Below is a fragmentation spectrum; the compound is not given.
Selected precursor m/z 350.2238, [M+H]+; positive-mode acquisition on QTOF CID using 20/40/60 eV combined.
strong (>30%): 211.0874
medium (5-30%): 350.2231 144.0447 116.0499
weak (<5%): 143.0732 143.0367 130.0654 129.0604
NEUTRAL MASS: 349.2154
PRECURSOR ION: C22H28N3O+
FRAGMENTS: 211.0874 C13H11N2O+; 144.0447 C9H6NO+; 116.0499 C8H6N+
DIAGNOSTIC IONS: 130.0654 = indolylmethyl (quinolinium)
FORMULA: C22H27N3O
RDBE: 11
GROUPS: amide; nitrile; benzene ring; indole
NAME: 1-(3-cyanopropyl)-N-cyclohexyl-N-cyclopropyl-1H-indole-3-carboxamide
SMILES: N#CCCCn1cc(C(=O)N(C2CCCCC2)C2CC2)c2ccccc21
